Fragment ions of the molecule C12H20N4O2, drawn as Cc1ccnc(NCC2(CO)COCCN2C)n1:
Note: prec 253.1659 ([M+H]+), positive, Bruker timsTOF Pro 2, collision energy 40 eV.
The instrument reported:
72.081:43 C4H10N+
86.096:21 C5H12N+
88.076:61 C4H10NO+
93.045:30 C5H5N2+
96.081:25 C6H10N+
114.092:53 C6H12NO+
122.072:100 C6H8N3+
126.092:97 C7H12NO+
144.102:22 C7H14NO2+
148.088:52 C8H10N3+
160.088:38 C9H10N3+
178.098:21 C9H12N3O+
